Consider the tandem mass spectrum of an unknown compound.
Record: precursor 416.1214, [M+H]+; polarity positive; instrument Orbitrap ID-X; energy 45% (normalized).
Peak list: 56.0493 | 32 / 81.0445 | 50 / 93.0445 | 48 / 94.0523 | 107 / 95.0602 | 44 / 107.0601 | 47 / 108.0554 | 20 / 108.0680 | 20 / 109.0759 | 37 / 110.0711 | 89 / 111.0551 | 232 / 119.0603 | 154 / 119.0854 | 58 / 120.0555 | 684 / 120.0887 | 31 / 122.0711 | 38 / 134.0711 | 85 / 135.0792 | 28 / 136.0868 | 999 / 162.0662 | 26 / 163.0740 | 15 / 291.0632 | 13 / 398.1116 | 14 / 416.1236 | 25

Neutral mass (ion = [M+H]+): 416.1214 - 1.0073 = 415.1141 Da.
96 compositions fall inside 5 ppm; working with C21H16F3N3O3 (-0.6 ppm; RDBE 14).
Product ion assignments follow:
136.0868 C7H10N3+, loss of C14H7F3O3
134.0711 C7H8N3+, loss of C14H9F3O3
120.0555 C6H6N3+, loss of C15H11F3O3
119.0603 C7H7N2+, loss of C14H10F3NO3
110.0711 C5H8N3+, loss of C16H9F3O3
107.0601 C6H7N2+, loss of C15H10F3NO3
94.0523 C5H6N2+, loss of C16H11F3NO3
93.0445 C5H5N2+, loss of C16H12F3NO3
81.0445 C4H5N2+, loss of C17H12F3NO3
Proposed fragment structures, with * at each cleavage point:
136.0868 *CCN(*)Cc1ncccn1
134.0711 *CCN(*)Cc1ncccn1
120.0555 *CN(*)Cc1ncccn1
110.0711 *N(*)Cc1ncccn1
Into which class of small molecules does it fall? Benzoxazepines
Which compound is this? Eleclazine, C21H16F3N3O3, SMILES O=C1c2cc(-c3ccc(OC(F)(F)F)cc3)ccc2OCCN1Cc1ncccn1.
